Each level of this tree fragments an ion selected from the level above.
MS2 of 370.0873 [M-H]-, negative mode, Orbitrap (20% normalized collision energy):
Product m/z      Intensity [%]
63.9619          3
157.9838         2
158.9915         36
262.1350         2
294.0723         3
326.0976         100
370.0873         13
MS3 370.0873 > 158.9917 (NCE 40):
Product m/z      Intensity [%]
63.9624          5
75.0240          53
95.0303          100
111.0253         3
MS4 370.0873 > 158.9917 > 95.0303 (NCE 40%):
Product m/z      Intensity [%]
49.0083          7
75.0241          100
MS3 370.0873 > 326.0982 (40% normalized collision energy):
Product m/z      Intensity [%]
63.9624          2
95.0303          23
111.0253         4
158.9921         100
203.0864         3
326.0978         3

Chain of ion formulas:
C15H17FN3O5S- -(C9H13N3O3)-> C6H4FO2S- -(O2S)-> C6H4F-
C15H17FN3O5S- -(CO2)-> C14H17FN3O3S-
What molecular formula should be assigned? C15H18FN3O5S
Deduced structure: COCCn1nc(C)c(NS(=O)(=O)c2ccc(C(=O)O)c(F)c2)c1C
